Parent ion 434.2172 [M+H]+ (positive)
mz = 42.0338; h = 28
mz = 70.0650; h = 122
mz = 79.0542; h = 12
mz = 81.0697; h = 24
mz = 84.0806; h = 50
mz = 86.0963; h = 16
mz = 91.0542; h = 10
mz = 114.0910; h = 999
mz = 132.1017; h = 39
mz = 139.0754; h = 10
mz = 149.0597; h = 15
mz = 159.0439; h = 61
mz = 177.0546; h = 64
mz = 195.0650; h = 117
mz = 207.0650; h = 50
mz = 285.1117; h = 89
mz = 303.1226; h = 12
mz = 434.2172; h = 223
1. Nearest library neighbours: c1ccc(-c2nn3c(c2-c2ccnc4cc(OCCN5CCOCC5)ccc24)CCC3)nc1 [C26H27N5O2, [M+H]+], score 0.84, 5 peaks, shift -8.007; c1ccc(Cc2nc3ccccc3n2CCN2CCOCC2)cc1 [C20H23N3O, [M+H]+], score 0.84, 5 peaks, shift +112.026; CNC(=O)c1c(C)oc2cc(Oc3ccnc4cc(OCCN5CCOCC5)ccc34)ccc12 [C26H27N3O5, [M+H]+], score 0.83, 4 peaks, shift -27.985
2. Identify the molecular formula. C23H31NO7
3. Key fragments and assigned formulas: 195.0650 C10H11O4+, 114.0910 C6H12NO+, 70.0650 C4H8N+
4. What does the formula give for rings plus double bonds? 9
5. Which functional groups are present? ester, lactone, phenol, methoxy, tertiary amine, benzene ring, morpholine
6. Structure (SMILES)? COc1c(C)c2c(c(O)c1CC=C(C)CCC(=O)OCCN1CCOCC1)C(=O)OC2
7. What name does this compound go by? mycophenolate mofetil
8. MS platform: Orbitrap ID-X
9. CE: stepped or merged NCE 20/30/60
